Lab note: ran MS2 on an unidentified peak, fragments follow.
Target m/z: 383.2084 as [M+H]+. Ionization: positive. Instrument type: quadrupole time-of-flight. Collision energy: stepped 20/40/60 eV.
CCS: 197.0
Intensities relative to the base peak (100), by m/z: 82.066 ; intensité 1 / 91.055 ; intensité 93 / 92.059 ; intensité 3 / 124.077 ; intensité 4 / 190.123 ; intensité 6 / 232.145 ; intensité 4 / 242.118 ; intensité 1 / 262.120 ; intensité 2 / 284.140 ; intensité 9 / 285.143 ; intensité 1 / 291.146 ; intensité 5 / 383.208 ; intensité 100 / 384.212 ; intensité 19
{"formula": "C21H26N4O3", "smiles": "C(C)(c1nc(C2CN(Cc3ccccc3)C(C)CO2)no1)c1c(C)noc1C"}
